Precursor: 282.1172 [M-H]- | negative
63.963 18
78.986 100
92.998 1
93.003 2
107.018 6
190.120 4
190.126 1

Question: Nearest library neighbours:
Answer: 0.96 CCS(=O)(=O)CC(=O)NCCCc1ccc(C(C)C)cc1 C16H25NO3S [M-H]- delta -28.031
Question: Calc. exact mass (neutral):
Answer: 283.1242
Question: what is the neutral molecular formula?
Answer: C14H21NO3S
Question: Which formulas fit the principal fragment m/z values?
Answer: 107.018 C3H7O2S-, 78.986 CH3O2S-, 63.963 O2S-
Question: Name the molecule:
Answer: 2-(ethanesulfonyl)-N-{[3-(propan-2-yl)phenyl]methyl}acetamide
Question: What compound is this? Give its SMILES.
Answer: CCS(=O)(=O)CC(=O)NCc1cccc(C(C)C)c1
Question: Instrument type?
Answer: Bruker timsTOF Pro 2
Question: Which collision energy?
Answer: 40 eV
Question: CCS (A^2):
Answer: 172.3
